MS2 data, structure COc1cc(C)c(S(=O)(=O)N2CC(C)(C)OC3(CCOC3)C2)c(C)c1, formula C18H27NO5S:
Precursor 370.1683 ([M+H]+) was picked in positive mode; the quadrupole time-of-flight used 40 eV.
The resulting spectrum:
77.040;3 "C6H5+"|79.055;6 "C6H7+"|84.082;26 "C5H10N+"|91.055;5 "C7H7+"|103.055;10 "C8H7+"|105.070;11 "C8H9+"|120.058;2 "C8H8O+"|122.073;2 "C8H10O+"|135.081;100 "C9H11O+"|151.076;11 "C9H11O2+"|171.126;7 "C9H17NO2+"|199.043;2 "C9H11O3S+"
